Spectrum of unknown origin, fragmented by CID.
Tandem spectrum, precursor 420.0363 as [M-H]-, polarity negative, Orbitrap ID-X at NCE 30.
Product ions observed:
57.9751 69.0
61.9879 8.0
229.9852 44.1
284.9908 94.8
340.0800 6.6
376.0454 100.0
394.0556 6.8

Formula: C22H15NO4S2
Groups: carboxylic acid; lactam; thioether; benzene ring; furan
Smiles: O=C(O)c1ccc(-c2ccc(C=C3SC(=S)N(Cc4ccccc4)C3=O)o2)cc1
Name: Leukadherin-1
